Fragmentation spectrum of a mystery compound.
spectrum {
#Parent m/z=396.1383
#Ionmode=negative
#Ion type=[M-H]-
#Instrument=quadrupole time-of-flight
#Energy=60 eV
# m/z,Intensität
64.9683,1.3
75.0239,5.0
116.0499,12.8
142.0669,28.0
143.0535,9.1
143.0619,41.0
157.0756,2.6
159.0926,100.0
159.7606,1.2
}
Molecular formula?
C21H23N3O3S
In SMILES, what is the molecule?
CC(NS(=O)(=O)CCc1ccc2c(c1)CCO2)c1cccc(-n2cccn2)c1
Exam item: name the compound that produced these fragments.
2-(2,3-dihydro-1-benzofuran-5-yl)-N-{1-[3-(1H-pyrazol-1-yl)phenyl]ethyl}ethane-1-sulfonamide
